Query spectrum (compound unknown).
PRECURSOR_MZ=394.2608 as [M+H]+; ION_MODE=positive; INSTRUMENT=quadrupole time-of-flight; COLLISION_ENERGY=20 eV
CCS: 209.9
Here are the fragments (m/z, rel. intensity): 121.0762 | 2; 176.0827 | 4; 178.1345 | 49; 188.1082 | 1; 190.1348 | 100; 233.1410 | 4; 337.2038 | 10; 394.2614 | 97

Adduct [M+H]+ -> M = 394.2608 - 1.0073 = 393.2535 Da
Mass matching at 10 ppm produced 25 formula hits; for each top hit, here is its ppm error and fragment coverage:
C20H32FN5O2 -1.2 ppm, 94%
C23H31N5O +1.7 ppm, 100%
C21H36N3O2P -2.5 ppm, 100%
C20H35N5OS -6.9 ppm, 94%
Parsimony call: C23H31N5O (+1.7 ppm, RDBE 11) beats C21H36N3O2P, which covers the fragments equally but needs more heteroatom kinds.
Key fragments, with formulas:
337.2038 C20H25N4O+, loss of C3H7N
233.1410 C12H17N4O+, loss of C11H15N
190.1348 C11H16N3+, loss of C12H16N2O
178.1345 C10H16N3+, loss of C13H16N2O
176.0827 C9H10N3O+, loss of C14H22N2
Each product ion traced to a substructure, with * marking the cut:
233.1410 *C(=O)NCc1ccc(N2CCN(C)CC2)nc1
190.1348 *Cc1ccc(N2CCN(C)CC2)nc1
178.1345 *c1ccc(N2CCN(C)CC2)nc1
Conclusion: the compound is CN1CCN(c2ccc(CNC(=O)N3CCC(Cc4ccccc4)C3)cn2)CC1, formula C23H31N5O.
